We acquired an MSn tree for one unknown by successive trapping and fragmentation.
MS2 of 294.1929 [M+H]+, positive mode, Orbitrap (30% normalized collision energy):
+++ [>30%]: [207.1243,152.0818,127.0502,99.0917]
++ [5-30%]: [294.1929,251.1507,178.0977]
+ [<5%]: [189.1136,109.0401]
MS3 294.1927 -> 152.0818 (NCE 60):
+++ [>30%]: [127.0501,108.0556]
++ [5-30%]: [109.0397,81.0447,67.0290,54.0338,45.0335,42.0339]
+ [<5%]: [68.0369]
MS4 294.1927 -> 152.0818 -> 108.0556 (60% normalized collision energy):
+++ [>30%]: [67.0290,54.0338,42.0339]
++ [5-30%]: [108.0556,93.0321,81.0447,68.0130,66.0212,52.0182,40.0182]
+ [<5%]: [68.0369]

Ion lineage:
C14H24N5O2+ -(C7H14N2O)-> C7H10N3O+ -(C2H4O)-> C5H6N3+
Question: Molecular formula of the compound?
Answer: C14H23N5O2
Question: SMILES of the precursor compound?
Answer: CC(C)NC(=O)CN1CCN(C(=O)c2cn(C)cn2)CC1
